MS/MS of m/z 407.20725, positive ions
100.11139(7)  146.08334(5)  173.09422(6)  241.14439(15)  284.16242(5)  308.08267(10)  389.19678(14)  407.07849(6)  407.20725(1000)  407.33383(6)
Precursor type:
[M+H]+
Best-fit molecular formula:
C23H26N4O3
Ion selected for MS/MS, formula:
C23H27N4O3+
Give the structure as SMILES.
c1(N2CC3CN(C(=O)COc4ccccc4OC)CC3C2)nc2ccccc2n1C
MS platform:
Orbitrap ID-X
Energy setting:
NCE 20
